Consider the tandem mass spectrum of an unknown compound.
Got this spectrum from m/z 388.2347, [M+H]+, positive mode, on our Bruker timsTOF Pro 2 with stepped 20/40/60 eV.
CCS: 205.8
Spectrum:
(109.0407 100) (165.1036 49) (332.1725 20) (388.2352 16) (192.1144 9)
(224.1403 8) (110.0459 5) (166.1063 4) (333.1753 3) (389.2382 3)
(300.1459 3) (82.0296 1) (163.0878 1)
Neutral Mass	387.2270
Precursor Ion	C20H30N5O3+
Formula	C20H29N5O3
Smiles	COC1(c2nc(C3CC3)no2)CCN(C(=O)c2cn(C(C)(C)C)nc2C)CC1
